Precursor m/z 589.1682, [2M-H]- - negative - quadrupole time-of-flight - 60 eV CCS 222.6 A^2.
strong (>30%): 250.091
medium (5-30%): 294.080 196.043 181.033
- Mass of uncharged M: 295.0878
- What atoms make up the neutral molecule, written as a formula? C14H17NO4S
- Structure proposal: c12cc(S(=O)(=O)N3CCC(C(=O)O)C3)ccc1CCC2
